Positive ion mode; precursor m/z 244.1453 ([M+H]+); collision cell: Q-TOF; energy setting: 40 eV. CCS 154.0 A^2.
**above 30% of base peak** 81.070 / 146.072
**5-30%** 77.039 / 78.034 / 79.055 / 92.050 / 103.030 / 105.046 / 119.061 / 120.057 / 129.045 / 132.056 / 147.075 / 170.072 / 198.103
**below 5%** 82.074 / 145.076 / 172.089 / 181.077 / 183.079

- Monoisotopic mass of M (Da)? 243.1372
- Any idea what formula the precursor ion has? C14H18N3O+
- Interpreted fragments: 146.072 C8H8N3+, 132.056 C7H6N3+, 120.057 C6H6N3+, 119.061 C7H7N2+, 105.046 C6H5N2+, 81.070 C6H9+, 79.055 C6H7+, 78.034 C5H4N+
- Which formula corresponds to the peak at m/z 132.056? C7H6N3+
- Loss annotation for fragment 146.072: C6H10O
- Formula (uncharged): C14H17N3O
- Note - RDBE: 8
- Functional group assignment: aniline nitrogen; nitrile; pyridine; morpholine
- Candidate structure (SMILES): N#Cc1cccnc1N1CCOC2(CCCC2)C1
